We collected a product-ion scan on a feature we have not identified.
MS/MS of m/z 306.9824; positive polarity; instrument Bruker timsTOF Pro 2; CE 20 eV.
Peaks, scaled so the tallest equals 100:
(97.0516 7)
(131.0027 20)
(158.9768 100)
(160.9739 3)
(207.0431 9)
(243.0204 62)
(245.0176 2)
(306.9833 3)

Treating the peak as [M+H]+ leaves a neutral of 306.9824 - 1.0073 = 305.9751 Da.
Mass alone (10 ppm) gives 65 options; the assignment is C9H8Cl2N4O2S, error +2.0 ppm, RDBE 7.
Peak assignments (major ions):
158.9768 C7H5Cl2+, loss of C2H4N4O2S
131.0027 C2H3N4OS+, loss of C7H6Cl2O
Pretty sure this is 1-(2,6-dichlorophenyl)-N-(4H-1,2,4-triazol-3-yl)methanesulfonamide, C9H8Cl2N4O2S, SMILES O=S(=O)(Cc1c(Cl)cccc1Cl)Nc1nnc[nH]1.
